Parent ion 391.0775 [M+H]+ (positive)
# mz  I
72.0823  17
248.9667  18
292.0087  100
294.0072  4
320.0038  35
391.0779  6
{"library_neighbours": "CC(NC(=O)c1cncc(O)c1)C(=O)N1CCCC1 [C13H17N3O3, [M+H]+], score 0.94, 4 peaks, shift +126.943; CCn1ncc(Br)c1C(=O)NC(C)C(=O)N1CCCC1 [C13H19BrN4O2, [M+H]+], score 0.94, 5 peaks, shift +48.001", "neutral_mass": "390.0691", "formula": "C17H19BrN4O2", "fragments": "320.0038 C13H11BrN3O2+; 292.0087 C12H11BrN3O+; 248.9667 C10H6BrN2O+", "rdbe": "10", "smiles": "CC(NC(=O)c1ccn(-c2cccc(Br)c2)n1)C(=O)N1CCCC1", "instrument": "Bruker timsTOF Pro 2", "collision_energy": "20 eV", "ccs": "191.4"}
